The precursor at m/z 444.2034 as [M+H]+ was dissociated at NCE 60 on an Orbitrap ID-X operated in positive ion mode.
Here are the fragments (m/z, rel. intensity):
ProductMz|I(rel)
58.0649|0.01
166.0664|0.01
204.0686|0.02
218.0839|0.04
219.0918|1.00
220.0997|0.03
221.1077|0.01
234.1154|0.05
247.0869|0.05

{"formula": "C25H25N5O3", "smiles": "C1CCC(CC2(C)NC(=O)NC2=O)N1C(=O)c1cc(-c2cccnc2)nc2ccc(C)cc12"}
